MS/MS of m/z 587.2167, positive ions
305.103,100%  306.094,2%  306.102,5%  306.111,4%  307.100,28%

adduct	[2M+Na]+
formula	C14H19ClN2O2
instrument	Bruker timsTOF Pro 2
collision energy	stepped 20/40/60 eV
ccs	240.6
